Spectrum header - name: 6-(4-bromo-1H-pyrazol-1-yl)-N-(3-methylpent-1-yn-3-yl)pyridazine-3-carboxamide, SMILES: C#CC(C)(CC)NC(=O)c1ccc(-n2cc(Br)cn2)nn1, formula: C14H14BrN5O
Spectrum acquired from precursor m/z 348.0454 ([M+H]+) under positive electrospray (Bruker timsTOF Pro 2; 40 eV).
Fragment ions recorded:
STRONG (over 30%)	188.954
MEDIUM (5 to 30%)	330.033 132.102 114.092 100.076 [C5H10NO+] 82.065 [C5H8N+]
WEAK (up to 5%)	187.959
